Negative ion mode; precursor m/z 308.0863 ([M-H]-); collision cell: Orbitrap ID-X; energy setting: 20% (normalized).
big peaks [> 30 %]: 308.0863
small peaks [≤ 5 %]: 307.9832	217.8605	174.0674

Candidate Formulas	C17H15N3OS (0.0 ppm), C9H17ClFN7S (-1.0 ppm), C16H17ClFNO2 (+1.3 ppm), C11H20ClF4NS (-1.7 ppm); 22 CHNOPSFCl formulas within 5 ppm
Formula	C17H15N3OS
Smiles	O=C(C)Nc1ccc(Nc2nc(-c3ccccc3)cs2)cc1
